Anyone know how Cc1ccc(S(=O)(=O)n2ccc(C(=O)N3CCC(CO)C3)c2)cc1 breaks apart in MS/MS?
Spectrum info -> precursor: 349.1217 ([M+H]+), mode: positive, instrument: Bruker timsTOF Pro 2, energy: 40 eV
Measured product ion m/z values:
strong (>30%): 91.055 155.017 262.081
medium (5-30%): 67.054 94.030 96.046 109.046 128.072 163.087 193.024 194.106 248.038
CCS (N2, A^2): 185.4
